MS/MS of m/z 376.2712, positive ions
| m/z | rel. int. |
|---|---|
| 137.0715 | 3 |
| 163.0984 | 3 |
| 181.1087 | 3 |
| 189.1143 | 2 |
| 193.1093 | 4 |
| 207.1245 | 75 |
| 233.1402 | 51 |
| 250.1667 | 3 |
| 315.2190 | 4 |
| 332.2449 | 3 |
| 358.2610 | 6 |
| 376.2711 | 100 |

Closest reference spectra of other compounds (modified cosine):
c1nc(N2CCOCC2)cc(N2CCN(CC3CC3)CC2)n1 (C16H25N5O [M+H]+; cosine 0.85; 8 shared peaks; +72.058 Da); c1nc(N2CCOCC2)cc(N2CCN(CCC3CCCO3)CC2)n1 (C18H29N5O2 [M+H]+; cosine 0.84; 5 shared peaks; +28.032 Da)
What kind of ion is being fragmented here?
[M+H]+
Which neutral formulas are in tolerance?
C20H33N5O2 (+1.3 ppm), C17H34FN5O3 (-1.7 ppm), C20H41NOS2 (+2.6 ppm), C15H31F2N9 (-8.3 ppm), C17H34F5N3 (-9.0 ppm); 14 CHNOPSFCl formulas within 10 ppm
Which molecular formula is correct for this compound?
C20H33N5O2
Ion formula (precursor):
C20H34N5O2+
Fragment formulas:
358.2610 C20H32N5O+, 315.2190 C18H27N4O+, 233.1402 C12H17N4O+, 207.1245 C10H15N4O+, 193.1093 C9H13N4O+
Functional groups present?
alcohol, tertiary amine, piperazine, morpholine, pyrimidine
Annotated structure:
CC1CCC(O)(CN2CCN(c3cc(N4CCOCC4)ncn3)CC2)CC1
Instrument:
Bruker timsTOF Pro 2
Energy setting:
stepped 20/40/60 eV
CCS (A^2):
202.8
